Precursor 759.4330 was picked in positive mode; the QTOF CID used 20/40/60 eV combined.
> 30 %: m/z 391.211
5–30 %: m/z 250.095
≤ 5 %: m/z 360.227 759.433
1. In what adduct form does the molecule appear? [2M+Na]+
2. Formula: C21H28N4O2
3. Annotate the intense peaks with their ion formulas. 391.211 C21H28N4NaO2+, 250.095 C13H13N3NaO+
4. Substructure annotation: urea, benzene ring, pyrrolidine, imidazole
5. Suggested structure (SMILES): O=C(NCCc1nccn1Cc1ccccc1)N1CCC2(CCCOC2)C1
